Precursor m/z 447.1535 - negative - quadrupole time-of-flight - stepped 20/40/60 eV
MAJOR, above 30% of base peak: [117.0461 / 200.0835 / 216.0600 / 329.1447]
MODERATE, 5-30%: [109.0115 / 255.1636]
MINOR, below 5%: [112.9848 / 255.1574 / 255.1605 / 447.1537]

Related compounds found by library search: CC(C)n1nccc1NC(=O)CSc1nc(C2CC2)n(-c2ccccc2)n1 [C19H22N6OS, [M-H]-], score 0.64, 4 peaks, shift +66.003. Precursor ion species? [M-H]-. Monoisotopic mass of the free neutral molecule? 448.1603. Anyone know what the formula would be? C21H28N4O3S2. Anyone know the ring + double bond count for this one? 10. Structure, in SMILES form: CC(C)CN(C(=O)CSc1nc(C2CC2)n(-c2ccccc2)n1)C1CCS(=O)(=O)C1.
